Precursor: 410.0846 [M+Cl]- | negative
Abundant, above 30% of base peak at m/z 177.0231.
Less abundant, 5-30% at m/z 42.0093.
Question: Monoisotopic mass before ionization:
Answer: 375.1154
Question: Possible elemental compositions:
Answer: C20H17N5OS (-0.5 ppm), C19H19ClFN3O2 (+0.6 ppm), C12H27ClN3O4PS (+1.0 ppm); 52 CHNOPSFCl formulas within 5 ppm
Question: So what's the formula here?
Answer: C20H17N5OS
Question: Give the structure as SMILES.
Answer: c1ccccc1-n1nnnc1SCCC(=O)Nc1cccc2ccccc12
Question: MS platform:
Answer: Orbitrap ID-X
Question: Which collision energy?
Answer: NCE 20%
